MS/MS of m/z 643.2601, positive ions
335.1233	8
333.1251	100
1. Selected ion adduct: [2M+Na]+
2. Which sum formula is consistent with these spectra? C15H22N2O3S
3. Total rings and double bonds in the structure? 6
4. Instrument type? Bruker timsTOF Pro 2
5. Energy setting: 20 eV
6. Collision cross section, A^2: 258.4
